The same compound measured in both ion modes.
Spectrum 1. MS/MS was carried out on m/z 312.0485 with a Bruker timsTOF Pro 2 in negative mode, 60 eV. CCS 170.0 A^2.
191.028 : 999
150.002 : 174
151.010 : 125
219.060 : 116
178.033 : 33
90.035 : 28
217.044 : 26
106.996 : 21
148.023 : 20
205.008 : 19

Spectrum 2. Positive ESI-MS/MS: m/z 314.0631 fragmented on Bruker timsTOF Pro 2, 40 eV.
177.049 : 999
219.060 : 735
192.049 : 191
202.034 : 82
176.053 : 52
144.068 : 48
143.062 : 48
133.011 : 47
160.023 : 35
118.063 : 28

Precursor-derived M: 313.0558 from 312.0485 as [M-H]-; 313.0558 from 314.0631 as [M+H]+.
{"formula": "C12H15N3O3S2", "fragments": "from the [M-H]- precursor, 219.060 C11H11N2OS-, 191.028 C9H7N2OS-", "smiles": "CNS(=O)(=O)Cc1nc2sc3c(c2c(=O)[nH]1)CCCC3"}
